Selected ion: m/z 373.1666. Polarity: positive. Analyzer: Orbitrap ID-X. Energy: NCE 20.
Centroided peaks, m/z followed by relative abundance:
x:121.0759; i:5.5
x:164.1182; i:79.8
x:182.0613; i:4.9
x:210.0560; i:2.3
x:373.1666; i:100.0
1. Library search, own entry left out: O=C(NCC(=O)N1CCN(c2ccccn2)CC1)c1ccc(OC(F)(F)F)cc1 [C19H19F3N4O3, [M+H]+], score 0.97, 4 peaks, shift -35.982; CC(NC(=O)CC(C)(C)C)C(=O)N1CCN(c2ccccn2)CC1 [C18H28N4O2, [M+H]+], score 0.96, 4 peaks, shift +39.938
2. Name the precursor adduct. [M+H]+
3. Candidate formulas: C19H21FN4O3 (-1.2 ppm), C10H23F2N8O3P (-1.5 ppm), C15H30Cl2N2O4 (+2.9 ppm), C14H24N6O4S (+3.6 ppm); 42 CHNOPSFCl formulas within 5 ppm
4. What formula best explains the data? C19H21FN4O3
5. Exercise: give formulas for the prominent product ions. 182.0613 C9H9FNO2+; 164.1182 C9H14N3+; 121.0759 C7H9N2+
6. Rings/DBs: 11
7. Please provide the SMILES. O=C(COc1ccc(F)cc1)NCC(=O)N1CCN(c2ccccn2)CC1
8. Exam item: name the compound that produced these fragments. 2-(4-FLUOROPHENOXY)-N-{2-OXO-2-[4-(PYRIDIN-2-YL)PIPERAZIN-1-YL]ETHYL}ACETAMIDE
